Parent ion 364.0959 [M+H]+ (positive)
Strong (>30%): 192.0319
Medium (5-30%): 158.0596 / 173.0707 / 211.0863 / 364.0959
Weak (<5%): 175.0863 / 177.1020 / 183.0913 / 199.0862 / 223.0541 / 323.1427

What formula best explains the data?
C19H14ClN5O
Top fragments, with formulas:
211.0863 C13H11N2O+, 192.0319 C9H7ClN3+, 173.0707 C10H9N2O+
Structure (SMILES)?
N#Cc1cnc(N2CC(n3nc(-c4ccccc4)ccc3=O)C2)c(Cl)c1
Instrument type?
Orbitrap ID-X
Collision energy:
NCE 30%
